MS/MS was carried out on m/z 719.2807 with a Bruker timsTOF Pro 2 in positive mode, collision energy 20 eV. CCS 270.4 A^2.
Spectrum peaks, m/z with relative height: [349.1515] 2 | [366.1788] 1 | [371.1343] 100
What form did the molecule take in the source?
[2M+Na]+
Which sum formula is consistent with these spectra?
C19H19F3N2O
Which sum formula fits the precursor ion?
C38H38F6N4NaO2+
Key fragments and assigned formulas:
371.1343 C19H19F3N2NaO+
